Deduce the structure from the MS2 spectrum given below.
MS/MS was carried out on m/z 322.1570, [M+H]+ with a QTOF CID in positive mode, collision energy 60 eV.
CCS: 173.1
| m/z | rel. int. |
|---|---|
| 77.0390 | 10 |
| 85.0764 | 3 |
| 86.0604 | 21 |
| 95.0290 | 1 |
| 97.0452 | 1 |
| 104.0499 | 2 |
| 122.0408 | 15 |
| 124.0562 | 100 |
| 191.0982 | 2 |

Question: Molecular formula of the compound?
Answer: C16H20FN3O3
Question: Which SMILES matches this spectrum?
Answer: CN(C(=O)C1CNCCO1)C1CCN(c2ccccc2F)C1=O
